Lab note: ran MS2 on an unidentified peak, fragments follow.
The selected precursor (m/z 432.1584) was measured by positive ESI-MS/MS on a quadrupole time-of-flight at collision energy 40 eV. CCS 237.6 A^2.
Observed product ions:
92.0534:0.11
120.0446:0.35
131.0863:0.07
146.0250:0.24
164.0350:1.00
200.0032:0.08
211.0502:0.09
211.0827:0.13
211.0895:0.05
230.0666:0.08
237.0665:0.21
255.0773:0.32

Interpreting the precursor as [M+H]+ gives M = 432.1584 - 1.0073, i.e. 431.1511 Da.
With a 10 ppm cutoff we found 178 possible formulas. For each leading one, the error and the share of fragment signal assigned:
C21H25N3O5S -0.9 ppm, 100%
C17H21F4N7S -0.9 ppm, 100%
C17H29F3NO4PS +1.0 ppm, 100%
C22H18FN7O2 +1.2 ppm, 96%
NOTE: C21H25N3O5S and C17H21F4N7S tie on coverage -> reporting C21H25N3O5S (-0.9 ppm, RDBE 11)
Here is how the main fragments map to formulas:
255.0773 C14H11N2O3+, loss of C7H15NO2S
237.0665 C14H9N2O2+, loss of C7H17NO3S
164.0350 C8H6NO3+, loss of C13H20N2O2S
146.0250 C8H4NO2+, loss of C13H22N2O3S
120.0446 C7H6NO+, loss of C14H20N2O4S
Explained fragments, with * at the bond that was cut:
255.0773 *OC(=O)Nc1ccc(C(=O)Nc2cccc(*)c2)cc1
237.0665 *C(=O)Nc1ccc(C(=O)Nc2cccc(*)c2)cc1
164.0350 *OC(=O)Nc1ccc(C(*)=O)cc1
146.0250 *C(=O)Nc1ccc(C(*)=O)cc1
Annotation: CC(C)(C)OC(=O)Nc1ccc(C(=O)Nc2cccc(S(=O)(=O)NC3CC3)c2)cc1, C21H25N3O5S
